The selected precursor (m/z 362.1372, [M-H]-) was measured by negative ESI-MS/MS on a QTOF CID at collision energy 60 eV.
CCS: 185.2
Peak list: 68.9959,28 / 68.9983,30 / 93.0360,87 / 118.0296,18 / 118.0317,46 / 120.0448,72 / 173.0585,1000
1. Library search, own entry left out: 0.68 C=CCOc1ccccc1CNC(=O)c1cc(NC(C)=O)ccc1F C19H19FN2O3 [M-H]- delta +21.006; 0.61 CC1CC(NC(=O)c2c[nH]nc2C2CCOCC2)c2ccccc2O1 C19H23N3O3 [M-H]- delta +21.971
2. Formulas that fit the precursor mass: C20H20F3NO2 (-0.4 ppm), C10H27ClN5O5P (+1.8 ppm), C15H23F2N3O3S (+4.6 ppm), C11H22FN9S2 (+5.8 ppm); 78 CHNOPSFCl formulas within 10 ppm
3. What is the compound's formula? C20H20F3NO2
4. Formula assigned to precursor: C20H19F3NO2-
5. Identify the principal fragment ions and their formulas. 173.0585 C9H8F3-; 120.0448 C7H6NO-
6. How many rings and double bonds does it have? 10
7. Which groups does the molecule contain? amide; benzene ring; trifluoromethyl
8. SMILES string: C(=O)(Cc1cccc(CC(F)(F)F)c1)NC1c2ccccc2OCC1C
